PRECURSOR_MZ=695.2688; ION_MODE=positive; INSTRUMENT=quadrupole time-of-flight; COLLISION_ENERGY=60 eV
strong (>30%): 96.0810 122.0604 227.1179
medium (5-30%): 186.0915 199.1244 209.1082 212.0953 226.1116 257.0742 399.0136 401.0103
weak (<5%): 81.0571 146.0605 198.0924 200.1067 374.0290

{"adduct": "[2M+H]+", "formula": "C17H21N3O3S", "smiles": "c1cc(C(=O)Nc2ccc(C)c(S(=O)(=O)NC3CC3)c2)n(C)c1C", "name": "N-[3-(cyclopropylsulfamoyl)-4-methylphenyl]-1,5-dimethyl-1H-pyrrole-2-carboxamide"}
